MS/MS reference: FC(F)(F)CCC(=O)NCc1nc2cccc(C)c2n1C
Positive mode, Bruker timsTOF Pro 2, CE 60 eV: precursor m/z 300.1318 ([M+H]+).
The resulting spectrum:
79.055 : 12
91.055 : 32
106.066 : 17
117.058 : 55 <C5H8FNO+>
143.061 : 17
144.069 : 29
158.084 : 17 <C10H10N2+>
159.092 : 100
